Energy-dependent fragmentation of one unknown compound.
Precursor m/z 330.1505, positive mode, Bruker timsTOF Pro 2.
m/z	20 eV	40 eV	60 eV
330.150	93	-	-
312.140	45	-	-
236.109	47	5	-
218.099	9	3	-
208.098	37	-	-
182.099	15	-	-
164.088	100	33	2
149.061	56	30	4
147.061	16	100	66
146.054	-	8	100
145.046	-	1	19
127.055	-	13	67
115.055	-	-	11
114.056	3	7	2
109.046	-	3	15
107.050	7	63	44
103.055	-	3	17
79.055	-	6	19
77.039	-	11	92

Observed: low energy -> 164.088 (C10H11FN+) base peak; high energy -> 146.054 (C10H7F+) base peak.
Precursor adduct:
[M+H]+
Major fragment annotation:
312.140 C19H19FNO2+; 236.109 C13H15FNO2+; 208.098 C11H14NO3+; 182.099 C10H13FNO+; 164.088 C10H11FN+; 147.061 C10H8F+; 146.054 C10H7F+; 145.046 C10H6F+
Give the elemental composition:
C19H20FNO3
Structure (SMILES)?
O=C(CCOc1ccccc1)N1CC(O)CC1c1cccc(F)c1
